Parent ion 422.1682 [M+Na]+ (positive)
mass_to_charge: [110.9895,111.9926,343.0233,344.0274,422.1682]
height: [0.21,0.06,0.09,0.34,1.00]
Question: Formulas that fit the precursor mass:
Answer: C21H25N3O5 (-1.1 ppm), C16H25F4N3O4 (+2.2 ppm), C22H21N7O (-4.5 ppm); 42 CHNOPSFCl formulas within 5 ppm
Question: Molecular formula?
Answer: C21H25N3O5
Question: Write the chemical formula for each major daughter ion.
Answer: 111.9926 C6HNaO+
Question: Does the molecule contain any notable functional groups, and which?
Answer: lactam, methoxy, urea, benzene ring
Question: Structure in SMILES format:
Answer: COc1cccc(NC(=O)Nc2ccc3c(c2)N(C)C(=O)C(C)(C)CO3)c1OC
Question: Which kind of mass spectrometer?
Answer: Orbitrap ID-X
Question: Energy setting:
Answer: NCE 20/45/60 merged
